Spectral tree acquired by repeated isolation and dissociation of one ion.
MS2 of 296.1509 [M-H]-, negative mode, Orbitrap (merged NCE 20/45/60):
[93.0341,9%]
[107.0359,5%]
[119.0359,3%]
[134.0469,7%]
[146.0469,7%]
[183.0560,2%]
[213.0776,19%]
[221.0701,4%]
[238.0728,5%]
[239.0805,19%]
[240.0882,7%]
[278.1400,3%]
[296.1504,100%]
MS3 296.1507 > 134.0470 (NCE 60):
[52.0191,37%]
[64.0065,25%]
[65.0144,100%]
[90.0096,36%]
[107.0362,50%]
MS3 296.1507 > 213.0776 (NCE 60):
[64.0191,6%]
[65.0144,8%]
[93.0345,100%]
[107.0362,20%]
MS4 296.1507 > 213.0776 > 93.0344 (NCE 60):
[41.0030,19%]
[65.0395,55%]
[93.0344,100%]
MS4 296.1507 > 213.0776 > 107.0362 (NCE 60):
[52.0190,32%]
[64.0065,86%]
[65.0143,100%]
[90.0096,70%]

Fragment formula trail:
C16H18N5O- -(C11H14O)-> C5H4N5-
FORMULA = C16H19N5O
SMILES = CC(C)(C)n1nc(Cc2ccccc2O)c2c(N)ncnc21
NAME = 2OH-BNPP1
